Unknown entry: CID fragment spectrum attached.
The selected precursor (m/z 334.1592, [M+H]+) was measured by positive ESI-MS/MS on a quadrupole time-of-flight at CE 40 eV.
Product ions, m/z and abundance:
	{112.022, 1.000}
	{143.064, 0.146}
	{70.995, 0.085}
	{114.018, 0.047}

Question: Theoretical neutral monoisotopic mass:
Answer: 333.1511
Question: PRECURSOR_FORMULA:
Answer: C17H24N3O2S+
Question: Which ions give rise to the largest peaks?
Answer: 143.064 C6H11N2S+, 112.022 C5H6NS+
Question: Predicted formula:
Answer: C17H23N3O2S
Question: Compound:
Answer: 3-methyl-3-[(2-methyl-1,3-thiazol-4-yl)methyl]-1-[1-(3-methylphenoxy)propan-2-yl]urea
Question: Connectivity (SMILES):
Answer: c1cc(C)cc(OCC(C)NC(=O)N(C)Cc2csc(C)n2)c1
